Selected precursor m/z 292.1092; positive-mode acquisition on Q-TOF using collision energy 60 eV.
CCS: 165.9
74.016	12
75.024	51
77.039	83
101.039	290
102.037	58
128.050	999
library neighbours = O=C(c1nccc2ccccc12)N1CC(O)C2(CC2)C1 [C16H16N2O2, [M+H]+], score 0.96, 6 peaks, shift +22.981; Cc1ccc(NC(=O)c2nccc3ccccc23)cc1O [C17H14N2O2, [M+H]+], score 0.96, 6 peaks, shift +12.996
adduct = [M+H]+
formula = C17H13N3O2
precursor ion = C17H14N3O2+
fragments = 128.050 C9H6N+, 77.039 C6H5+, 75.024 C6H3+
diagnostic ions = 77.039 = phenyl
smiles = NC(=O)c1cccc(NC(=O)c2nccc3ccccc23)c1
